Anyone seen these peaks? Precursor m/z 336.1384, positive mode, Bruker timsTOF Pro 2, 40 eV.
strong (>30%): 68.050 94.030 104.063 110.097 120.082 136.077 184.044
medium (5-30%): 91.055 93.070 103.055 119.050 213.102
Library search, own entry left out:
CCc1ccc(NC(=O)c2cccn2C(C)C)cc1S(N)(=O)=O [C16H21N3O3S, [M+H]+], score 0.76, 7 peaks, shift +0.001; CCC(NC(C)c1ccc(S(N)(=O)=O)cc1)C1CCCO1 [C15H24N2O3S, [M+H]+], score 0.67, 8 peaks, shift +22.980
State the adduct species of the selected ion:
[M+H]+
Exact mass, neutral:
335.1304
Based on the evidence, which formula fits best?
C16H21N3O3S
Report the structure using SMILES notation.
CC(C)n1cccc1C(=O)NCc1ccc(CS(N)(=O)=O)cc1
